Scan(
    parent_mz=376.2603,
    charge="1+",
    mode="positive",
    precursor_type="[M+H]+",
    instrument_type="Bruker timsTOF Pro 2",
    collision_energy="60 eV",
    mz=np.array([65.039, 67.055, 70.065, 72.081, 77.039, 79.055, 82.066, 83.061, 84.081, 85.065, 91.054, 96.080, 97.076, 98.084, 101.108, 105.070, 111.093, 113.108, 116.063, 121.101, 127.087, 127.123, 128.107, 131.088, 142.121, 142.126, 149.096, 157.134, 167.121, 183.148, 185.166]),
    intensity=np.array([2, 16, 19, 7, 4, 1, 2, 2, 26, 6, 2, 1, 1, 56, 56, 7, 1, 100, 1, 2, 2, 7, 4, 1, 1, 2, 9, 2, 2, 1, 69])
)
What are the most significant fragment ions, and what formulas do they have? 185.166 C10H21N2O+, 113.108 C6H13N2+, 101.108 C5H13N2+, 98.084 C5H10N2+, 84.081 C5H10N+
m/z 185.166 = C10H21N2O+
Determine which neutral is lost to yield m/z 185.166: C11H13NO2
What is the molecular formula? C21H33N3O3
Unsaturation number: 7
Functional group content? phenol; tertiary amine; urea; benzene ring; piperazine
Resolved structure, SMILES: N1(C2CCOCC2)CCN(C(=O)NCCc2cc(C)c(O)c(C)c2)C(C)C1
